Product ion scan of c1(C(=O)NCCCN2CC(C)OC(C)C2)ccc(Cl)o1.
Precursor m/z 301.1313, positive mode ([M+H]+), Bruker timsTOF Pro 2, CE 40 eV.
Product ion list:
mass = 128.9747 158.0011 186.0322
RelativeIntensity = 100 27 27
ann = [C5H2ClO2+] [C6H5ClNO2+] [C8H9ClNO2+]
CCS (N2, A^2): 169.6
